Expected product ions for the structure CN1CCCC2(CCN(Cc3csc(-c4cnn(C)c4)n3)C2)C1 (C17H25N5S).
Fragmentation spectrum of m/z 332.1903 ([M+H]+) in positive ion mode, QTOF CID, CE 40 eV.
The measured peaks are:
> 30 %: [178.044 [C8H8N3S+]]
5–30 %: [70.995	108.056	124.113 [C8H14N+]	180.045]
≤ 5 %: [110.097 [C7H12N+]	153.139 [C9H17N2+]	332.191 [C17H26N5S+]]
Collision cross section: 182.1
